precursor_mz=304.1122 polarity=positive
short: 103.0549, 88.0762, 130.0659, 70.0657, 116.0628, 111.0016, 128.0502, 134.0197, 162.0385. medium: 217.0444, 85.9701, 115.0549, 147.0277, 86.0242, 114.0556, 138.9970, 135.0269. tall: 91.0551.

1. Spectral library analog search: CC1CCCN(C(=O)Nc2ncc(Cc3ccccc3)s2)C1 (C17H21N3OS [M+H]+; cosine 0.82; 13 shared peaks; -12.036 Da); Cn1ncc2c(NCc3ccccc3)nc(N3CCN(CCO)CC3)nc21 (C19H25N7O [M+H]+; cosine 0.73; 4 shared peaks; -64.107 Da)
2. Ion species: [M+H]+
3. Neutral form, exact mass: 303.1041
4. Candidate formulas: C15H17N3O2S (+2.6 ppm), C11H17N3O7 (-5.7 ppm), C12H15F2N3O4 (+6.1 ppm), C8H18FN3O8 (-9.5 ppm); 44 CHNOPSFCl formulas within 10 ppm
5. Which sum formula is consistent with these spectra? C15H17N3O2S
6. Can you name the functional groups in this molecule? alcohol; urea; benzene ring; pyrrolidine; thiazole
7. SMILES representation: O=C(Nc1ncc(Cc2ccccc2)s1)N1CCC(O)C1
8. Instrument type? Bruker timsTOF Pro 2
9. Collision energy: 60 eV
10. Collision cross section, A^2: 175.4
